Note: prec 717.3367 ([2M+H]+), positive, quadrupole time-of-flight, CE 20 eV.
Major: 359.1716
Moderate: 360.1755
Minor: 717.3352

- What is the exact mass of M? 358.1641
- Which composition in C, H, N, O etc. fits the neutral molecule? C18H22N4O4
- Major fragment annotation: 359.1716 C18H23N4O4+
